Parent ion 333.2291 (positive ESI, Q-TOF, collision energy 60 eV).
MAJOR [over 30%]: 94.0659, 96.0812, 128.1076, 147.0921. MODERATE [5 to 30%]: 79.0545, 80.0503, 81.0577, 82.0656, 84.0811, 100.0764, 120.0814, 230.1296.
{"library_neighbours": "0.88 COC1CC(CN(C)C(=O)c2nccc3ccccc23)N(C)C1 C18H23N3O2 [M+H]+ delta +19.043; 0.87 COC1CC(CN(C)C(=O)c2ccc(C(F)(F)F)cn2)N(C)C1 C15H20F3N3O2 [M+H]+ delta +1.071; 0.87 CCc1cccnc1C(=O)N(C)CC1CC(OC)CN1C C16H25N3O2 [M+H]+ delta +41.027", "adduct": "[M+H]+", "formula": "C18H28N4O2", "rdbe": "7", "smiles": "COC1CC(CN(C)C(=O)c2cc(N3CCCC3)ccn2)N(C)C1"}
